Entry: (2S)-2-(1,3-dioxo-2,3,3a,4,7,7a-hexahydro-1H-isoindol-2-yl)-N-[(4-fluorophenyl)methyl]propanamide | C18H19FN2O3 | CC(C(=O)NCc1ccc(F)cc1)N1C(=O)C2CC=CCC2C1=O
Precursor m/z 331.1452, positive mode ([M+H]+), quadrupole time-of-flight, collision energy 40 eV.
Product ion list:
79.055 6
81.071 7
83.030 4
107.050 4
107.086 3
109.045 100
178.087 44
